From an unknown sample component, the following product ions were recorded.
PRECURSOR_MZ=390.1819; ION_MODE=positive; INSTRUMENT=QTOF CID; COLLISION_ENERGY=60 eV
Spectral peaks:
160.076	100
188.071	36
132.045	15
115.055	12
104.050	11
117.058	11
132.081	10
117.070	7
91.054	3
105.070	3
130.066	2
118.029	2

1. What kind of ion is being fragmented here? [M+H]+
2. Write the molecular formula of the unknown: C23H23N3O3
3. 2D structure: O=C1CCCN1c1cccc(C(=O)N2CCCCC2c2nc3ccccc3o2)c1
4. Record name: 1-{3-[2-(1,3-benzoxazol-2-yl)piperidine-1-carbonyl]phenyl}pyrrolidin-2-one
